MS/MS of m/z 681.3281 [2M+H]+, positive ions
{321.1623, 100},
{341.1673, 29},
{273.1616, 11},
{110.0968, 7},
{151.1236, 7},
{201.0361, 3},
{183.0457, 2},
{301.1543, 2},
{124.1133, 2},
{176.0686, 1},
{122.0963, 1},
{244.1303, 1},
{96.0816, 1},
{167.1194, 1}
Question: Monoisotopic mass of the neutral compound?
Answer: 340.1598
Question: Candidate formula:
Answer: C17H22F2N2O3
Question: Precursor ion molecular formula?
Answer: C34H45F4N4O6+
Question: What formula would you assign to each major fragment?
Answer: 341.1673 C17H23F2N2O3+; 201.0361 C9H7F2O3+; 110.0968 C7H12N+
Question: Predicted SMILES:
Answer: c1c(OC)ccc(C(=O)N2CCC3(CCCNC3)C2)c1OC(F)F
Question: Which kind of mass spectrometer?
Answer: Bruker timsTOF Pro 2
Question: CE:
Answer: 60 eV
Question: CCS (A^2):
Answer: 249.9
